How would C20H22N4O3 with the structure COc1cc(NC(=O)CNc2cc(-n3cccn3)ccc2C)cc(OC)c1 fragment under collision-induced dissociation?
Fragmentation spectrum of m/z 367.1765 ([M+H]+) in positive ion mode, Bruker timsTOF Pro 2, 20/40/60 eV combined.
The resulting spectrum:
367.1769 12 (C20H23N4O3+)
186.1030 100 (C11H12N3+)
171.0795 7
170.0783 4
169.0762 4 (C11H9N2+)
159.0914 7 (C10H11N2+)
158.0835 7
157.0766 5 (C10H9N2+)
154.0867 16 (C8H12NO2+)
144.0703 3 (C9H8N2+)
132.0761 3
131.0711 4
130.0654 4 (C9H8N+)
118.0642 3 (C8H8N+)
117.0575 3 (C8H7N+)
91.0545 3 (C7H7+)
CCS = 182.2
